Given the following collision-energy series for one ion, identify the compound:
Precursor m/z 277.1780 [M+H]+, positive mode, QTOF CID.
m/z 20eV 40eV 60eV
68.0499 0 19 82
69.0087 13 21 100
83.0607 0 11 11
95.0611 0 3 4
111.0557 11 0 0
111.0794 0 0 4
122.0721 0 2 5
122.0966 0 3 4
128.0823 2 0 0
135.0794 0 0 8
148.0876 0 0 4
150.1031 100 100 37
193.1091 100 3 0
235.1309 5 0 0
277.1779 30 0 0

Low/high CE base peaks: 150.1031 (C8H12N3+) / 69.0087 (C2HN2O+).
Formula: C13H20N6O
Smiles: CCc1nc2n(n1)CCCC2Nc1nc(C(C)C)no1
